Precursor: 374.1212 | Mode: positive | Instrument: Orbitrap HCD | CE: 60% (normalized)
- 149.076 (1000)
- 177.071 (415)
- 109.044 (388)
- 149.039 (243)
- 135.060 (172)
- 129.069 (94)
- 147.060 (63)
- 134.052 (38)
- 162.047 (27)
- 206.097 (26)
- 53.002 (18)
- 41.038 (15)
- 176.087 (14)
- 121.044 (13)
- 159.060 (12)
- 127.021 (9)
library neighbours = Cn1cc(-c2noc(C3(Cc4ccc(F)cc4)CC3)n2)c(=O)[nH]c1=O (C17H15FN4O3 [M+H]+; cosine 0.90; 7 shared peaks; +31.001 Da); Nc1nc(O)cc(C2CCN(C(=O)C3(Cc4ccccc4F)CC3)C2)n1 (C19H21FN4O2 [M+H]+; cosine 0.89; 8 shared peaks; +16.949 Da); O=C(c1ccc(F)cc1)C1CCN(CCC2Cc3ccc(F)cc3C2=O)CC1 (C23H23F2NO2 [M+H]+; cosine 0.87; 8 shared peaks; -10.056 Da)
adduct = [M+H]+
neutral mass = 373.1148
formula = C20H20FNO3S
class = Organoheterocyclic compounds > Thienopyridines
smiles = CC(=O)Oc1cc2c(s1)CCN(C(C(=O)C1CC1)c1ccccc1F)C2
name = Prasugrel
